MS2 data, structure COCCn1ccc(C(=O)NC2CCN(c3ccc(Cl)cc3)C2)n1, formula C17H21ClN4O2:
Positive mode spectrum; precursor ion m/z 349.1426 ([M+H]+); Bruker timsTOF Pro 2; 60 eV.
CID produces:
93.0455,7.0% <C5H5N2+>
95.0246,100.0% <C4H3N2O+>
109.0403,8.3% <C5H5N2O+>
111.0001,83.6% <C6H4Cl+>
117.0581,16.2% <C8H7N+>
121.0402,10.1% <C6H5N2O+>
130.0660,18.9% <C9H8N+>
138.0111,72.9% <C7H5ClN+>
140.0268,24.9% <C7H7ClN+>
143.0738,13.8% <C10H9N+>
144.0811,15.5% <C10H10N+>
145.0889,5.7% <C10H11N+>
153.0665,65.1% <C7H9N2O2+>
178.0428,16.7% <C10H9ClN+>
180.0582,27.5% <C10H11ClN+>
CCS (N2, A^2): 189.2
